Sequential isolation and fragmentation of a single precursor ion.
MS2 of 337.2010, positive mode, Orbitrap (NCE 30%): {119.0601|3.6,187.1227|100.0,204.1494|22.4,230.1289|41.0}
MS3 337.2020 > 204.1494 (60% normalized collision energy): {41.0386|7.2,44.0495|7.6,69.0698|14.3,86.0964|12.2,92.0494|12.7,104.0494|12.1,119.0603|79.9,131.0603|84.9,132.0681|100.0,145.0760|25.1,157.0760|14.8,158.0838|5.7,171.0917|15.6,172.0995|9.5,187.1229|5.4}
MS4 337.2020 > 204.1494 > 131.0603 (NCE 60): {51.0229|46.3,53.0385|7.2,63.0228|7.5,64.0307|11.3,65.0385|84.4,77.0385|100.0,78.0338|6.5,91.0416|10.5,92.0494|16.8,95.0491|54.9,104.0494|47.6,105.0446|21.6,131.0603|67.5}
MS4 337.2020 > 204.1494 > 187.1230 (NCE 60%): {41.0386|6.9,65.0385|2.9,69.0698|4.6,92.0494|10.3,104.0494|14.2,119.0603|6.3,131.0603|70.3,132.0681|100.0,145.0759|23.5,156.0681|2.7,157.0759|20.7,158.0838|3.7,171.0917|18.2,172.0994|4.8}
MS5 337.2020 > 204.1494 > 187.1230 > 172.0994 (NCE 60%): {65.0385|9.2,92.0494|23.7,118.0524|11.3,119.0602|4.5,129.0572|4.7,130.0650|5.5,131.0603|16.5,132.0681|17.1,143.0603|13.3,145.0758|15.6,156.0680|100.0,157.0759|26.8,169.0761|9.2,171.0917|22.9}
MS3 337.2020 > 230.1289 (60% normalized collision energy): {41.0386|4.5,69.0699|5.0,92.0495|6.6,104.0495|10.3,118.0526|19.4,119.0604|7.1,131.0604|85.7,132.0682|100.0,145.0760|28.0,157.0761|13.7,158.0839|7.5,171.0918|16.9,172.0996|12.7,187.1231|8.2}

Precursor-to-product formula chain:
C20H25N4O+ -(C8H7NO)-> C12H18N3+ -(C4H11N)-> C8H7N2+
C20H25N4O+ -(C8H7NO)-> C12H18N3+ -(H3N)-> C12H15N2+ -(CH3)-> C11H12N2+
C20H25N4O+ -(C7H9N)-> C13H16N3O+
{"adduct": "[M+H]+", "formula": "C20H24N4O", "smiles": "CCC(C)C(NC(=O)NCc1ccccc1)c1nc2ccccc2[nH]1"}
